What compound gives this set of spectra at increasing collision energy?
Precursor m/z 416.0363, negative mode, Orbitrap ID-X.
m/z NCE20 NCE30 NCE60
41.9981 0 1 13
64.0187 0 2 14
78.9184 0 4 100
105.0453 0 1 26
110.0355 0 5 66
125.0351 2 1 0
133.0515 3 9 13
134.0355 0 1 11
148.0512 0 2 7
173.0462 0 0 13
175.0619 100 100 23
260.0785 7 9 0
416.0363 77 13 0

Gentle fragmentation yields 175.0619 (C8H7N4O-) as the main ion, while stronger fragmentation makes 78.9184 (Br-) the main ion.
In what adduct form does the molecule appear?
[M-H]-
Determine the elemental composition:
C17H16BrN5O3
Give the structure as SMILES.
Cc1c(C(=O)NCC(O)c2cccc(Br)c2)cnn1-c1ccc(=O)[nH]n1
